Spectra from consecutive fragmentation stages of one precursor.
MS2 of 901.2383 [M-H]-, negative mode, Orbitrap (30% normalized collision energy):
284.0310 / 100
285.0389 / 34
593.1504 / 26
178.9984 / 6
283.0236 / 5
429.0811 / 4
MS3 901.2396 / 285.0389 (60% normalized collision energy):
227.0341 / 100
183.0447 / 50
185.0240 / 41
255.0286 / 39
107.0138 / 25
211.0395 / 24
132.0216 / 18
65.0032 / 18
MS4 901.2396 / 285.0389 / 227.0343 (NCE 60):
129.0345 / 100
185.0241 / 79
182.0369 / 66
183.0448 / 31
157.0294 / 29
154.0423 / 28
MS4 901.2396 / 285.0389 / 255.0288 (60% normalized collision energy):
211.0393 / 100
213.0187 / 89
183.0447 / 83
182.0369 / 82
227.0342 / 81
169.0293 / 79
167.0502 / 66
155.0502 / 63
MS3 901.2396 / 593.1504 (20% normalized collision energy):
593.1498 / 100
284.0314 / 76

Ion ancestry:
C42H45O22-, minus C15H16O7 gives C27H29O15-
What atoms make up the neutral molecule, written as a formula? C42H46O22
What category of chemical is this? Flavonoid glycosides
Proposed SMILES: CC1OC(OC2C(Oc3c(-c4ccc(O)cc4)oc4cc(OC5OC(CO)C(O)C(O)C5OC(=O)C=Cc5ccc(O)cc5)cc(O)c4c3=O)OC(CO)C(O)C2O)C(O)C(O)C1O
